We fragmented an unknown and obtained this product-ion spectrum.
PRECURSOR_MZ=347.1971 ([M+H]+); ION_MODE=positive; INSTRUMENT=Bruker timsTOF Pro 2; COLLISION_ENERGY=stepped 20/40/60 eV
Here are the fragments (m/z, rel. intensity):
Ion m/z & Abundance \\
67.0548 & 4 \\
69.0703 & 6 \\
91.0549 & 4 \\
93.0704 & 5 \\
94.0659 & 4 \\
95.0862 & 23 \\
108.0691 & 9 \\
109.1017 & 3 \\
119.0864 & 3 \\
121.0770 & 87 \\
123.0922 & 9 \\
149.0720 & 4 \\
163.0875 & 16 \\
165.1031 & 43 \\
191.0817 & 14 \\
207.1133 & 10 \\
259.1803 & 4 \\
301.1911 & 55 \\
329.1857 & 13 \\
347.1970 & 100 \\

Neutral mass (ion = [M+H]+): 347.1971 - 1.0073 = 346.1898 Da.
Mass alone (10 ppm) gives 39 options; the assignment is C19H26N2O4, error +1.6 ppm, RDBE 8.
Here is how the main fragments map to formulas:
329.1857 C19H25N2O3+, loss of water (H2O)
301.1911 C18H25N2O2+, loss of formic acid (or H2O + CO) (CH2O2)
207.1133 C11H15N2O2+, loss of C8H12O2
191.0817 C10H11N2O2+, loss of C9H16O2
165.1031 C9H13N2O+, loss of C10H14O3
163.0875 C9H11N2O+, loss of C10H16O3
123.0922 C7H11N2+, loss of C12H16O4
121.0770 C7H9N2+, loss of C12H18O4
95.0862 C7H11+, loss of C12H16N2O4
Pieces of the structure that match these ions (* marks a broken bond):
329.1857 *C(=O)C1(CC(=O)Nc2ccc(N(C)C(C)=O)cc2)CCCCCC1
301.1911 *C1(CC(=O)Nc2ccc(N(C)C(C)=O)cc2)CCCCCC1
207.1133 *CC(=O)Nc1ccc(N(C)C(C)=O)cc1
191.0817 *C(=O)Nc1ccc(N(C)C(C)=O)cc1
Thus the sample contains 1-({[4-(N-methylacetamido)phenyl]carbamoyl}methyl)cycloheptane-1-carboxylic acid (C19H26N2O4), drawn as CC(=O)N(C)c1ccc(NC(=O)CC2(C(=O)O)CCCCCC2)cc1.
